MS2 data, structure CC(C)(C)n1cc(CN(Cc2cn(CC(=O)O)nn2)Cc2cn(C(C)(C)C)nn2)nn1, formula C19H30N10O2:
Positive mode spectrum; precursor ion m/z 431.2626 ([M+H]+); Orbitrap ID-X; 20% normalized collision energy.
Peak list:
107.0600 ... 10.1 "C6H7N2+" | 110.0960 ... 7.9 | 141.0650 ... 8.6 | 222.0980 ... 11.5 | 278.1617 ... 12.6 | 291.1316 ... 6.8 | 294.1678 ... 11.9 "C12H20N7O2+" | 347.1939 ... 13.8 | 375.1994 ... 38.6 "C15H23N10O2+" | 403.2563 ... 14.4 | 431.2626 ... 100.0 "C19H31N10O2+"
